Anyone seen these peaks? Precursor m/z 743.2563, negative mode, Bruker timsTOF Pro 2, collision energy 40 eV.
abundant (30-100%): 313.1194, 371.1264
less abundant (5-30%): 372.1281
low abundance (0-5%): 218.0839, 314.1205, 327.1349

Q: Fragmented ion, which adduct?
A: [2M-H]-
Q: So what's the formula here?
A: C19H20N2O6
Q: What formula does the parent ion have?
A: C38H39N4O12-
Q: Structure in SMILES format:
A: O=C(O)COc1cccc(CNC(=O)C2CC(=O)N(Cc3ccco3)C2)c1
